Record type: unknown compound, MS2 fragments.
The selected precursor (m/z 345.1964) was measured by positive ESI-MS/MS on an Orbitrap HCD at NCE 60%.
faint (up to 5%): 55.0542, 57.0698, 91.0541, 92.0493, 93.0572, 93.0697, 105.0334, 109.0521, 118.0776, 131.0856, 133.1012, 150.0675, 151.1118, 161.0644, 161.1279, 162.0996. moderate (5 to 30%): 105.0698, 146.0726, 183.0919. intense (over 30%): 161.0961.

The [M+H]+ assignment implies a neutral mass of 345.1964 - 1.0073 = 344.1891 Da.
Tolerance 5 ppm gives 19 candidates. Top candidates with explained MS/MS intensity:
C23H24N2O +0.8 ppm, 98%
C10H23F3N8O2 -1.4 ppm, 88%
C13H22F2N8O +1.9 ppm, 87%
C20H25FN2O2 -2.6 ppm, 99%
C15H28N4O3S +2.6 ppm, 89%
Parsimony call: C23H24N2O (+0.8 ppm, RDBE 13) beats C20H25FN2O2, which covers the fragments equally but needs more heteroatom kinds.
Breaking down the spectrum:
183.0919 C12H11N2+, loss of C11H14O
161.0961 C11H13O+, loss of C12H12N2
146.0726 C10H10O+, loss of C13H15N2
Fragment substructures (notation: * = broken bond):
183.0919 *Nc1ccc(Nc2ccccc2)cc1
161.0961 *C(=O)c1ccc(C(C)(C)C)cc1
Formula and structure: C23H24N2O; CC(C)(C)c1ccc(C(=O)Nc2ccc(Nc3ccccc3)cc2)cc1
